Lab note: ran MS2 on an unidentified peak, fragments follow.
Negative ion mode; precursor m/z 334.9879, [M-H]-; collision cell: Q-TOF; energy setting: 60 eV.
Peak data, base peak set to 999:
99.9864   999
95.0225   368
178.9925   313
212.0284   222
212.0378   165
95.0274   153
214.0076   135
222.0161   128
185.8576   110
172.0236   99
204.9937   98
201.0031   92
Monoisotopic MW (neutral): 335.9947. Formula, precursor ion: C12H7ClF3N2O2S-. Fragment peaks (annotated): 99.9864 C3H2NOS-. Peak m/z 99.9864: C3H2NOS-. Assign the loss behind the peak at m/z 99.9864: C9H5ClF3NO. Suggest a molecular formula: C12H8ClF3N2O2S. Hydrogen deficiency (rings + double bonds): 8. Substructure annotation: amide; benzene ring; thiazole; trifluoromethyl; aryl chloride. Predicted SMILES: O=C(NCc1csc(=O)[nH]1)c1ccc(C(F)(F)F)cc1Cl.
